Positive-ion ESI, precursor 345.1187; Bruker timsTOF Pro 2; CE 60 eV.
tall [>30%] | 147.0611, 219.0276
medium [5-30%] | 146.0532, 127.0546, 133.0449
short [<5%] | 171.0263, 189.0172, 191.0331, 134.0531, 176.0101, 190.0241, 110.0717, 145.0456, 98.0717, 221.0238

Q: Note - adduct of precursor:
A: [M+H]+
Q: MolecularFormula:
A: C17H17FN4OS
Q: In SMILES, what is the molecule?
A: Cc1sc(C(=O)NCc2nnc(C)n2C)cc1-c1ccc(F)cc1
